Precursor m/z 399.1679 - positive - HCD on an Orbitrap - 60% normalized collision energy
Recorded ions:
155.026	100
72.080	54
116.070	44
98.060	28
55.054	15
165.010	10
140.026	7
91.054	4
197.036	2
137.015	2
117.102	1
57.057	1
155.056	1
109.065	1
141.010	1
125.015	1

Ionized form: [M+H]+. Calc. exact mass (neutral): 398.1608. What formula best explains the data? C19H27ClN2O5. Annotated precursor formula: C19H28ClN2O5+. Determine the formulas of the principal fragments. 165.010 C9H6ClO+, 155.026 C8H8ClO+, 140.026 C7H7ClN+, 116.070 C5H10NO2+, 98.060 C5H8NO+, 91.054 C7H7+, 72.080 C4H10N+, 55.054 C4H7+. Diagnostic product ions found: 91.054 = benzyl/tropylium; 72.080 = valine immonium. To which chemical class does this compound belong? Organic acids and derivatives > Peptidomimetics > Hybrid peptides. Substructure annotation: ester; amide; methoxy; carbamate; benzene ring; aryl chloride. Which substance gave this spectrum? (S,S)-Valifenalate. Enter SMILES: COC(=O)CC(NC(=O)C(NC(=O)OC(C)C)C(C)C)c1ccc(Cl)cc1.
